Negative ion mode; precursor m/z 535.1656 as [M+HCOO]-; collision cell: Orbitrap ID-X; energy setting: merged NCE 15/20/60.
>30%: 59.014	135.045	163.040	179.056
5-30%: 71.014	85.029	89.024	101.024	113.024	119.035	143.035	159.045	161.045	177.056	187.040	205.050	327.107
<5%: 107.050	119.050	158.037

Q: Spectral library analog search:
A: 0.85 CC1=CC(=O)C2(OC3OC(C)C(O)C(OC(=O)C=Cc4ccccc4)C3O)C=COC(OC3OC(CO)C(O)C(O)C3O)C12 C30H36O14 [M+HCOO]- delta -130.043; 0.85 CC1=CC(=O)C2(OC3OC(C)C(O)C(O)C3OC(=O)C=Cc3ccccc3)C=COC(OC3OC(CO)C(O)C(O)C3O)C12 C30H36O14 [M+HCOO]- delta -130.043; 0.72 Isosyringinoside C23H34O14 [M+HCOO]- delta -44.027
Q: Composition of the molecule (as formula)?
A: C21H30O13
Q: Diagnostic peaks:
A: 59.014 = acetate or sugar cross-ring ion
Q: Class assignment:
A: Prenol lipids / Terpene glycosides
Q: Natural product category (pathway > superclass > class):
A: Terpenoids > Monoterpenoids
Q: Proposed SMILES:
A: O(C1OC(CO)C(O)C(O)C1O)C1OC=CC2(OC3OC(C)C(O)C(O)C3O)C(=O)C=C(C)C12
Q: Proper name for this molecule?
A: Teucardoside
